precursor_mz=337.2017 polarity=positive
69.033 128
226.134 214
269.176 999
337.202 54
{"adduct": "[M+H]+", "candidate_formulas": "C20H32S2 (-0.4 ppm), C10H22F2N10O (-0.6 ppm), C20H24N4O (-1.7 ppm), C19H28O5 (+2.2 ppm), C12H26ClFN8 (-2.6 ppm); 13 CHNOPSFCl formulas within 5 ppm", "formula": "C20H24N4O", "precursor_ion": "C20H25N4O+", "fragments": "269.176 C16H21N4+; 226.134 C14H16N3+; 69.033 C4H5O+", "smiles": "Cc1ccc(-c2ccc(N3CCN(C(=O)C4CC4)CC3)nn2)c(C)c1", "instrument": "Orbitrap ID-X", "collision_energy": "NCE 45"}
